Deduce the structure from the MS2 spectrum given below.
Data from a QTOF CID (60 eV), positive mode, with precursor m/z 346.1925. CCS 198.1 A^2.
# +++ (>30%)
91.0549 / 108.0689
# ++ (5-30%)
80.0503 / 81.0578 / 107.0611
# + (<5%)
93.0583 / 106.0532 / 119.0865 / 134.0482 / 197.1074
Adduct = [M+H]+
Formula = C22H23N3O
Smiles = c1cccc(C(CC)C(=O)Nc2ccc(NCc3ccccn3)cc2)c1
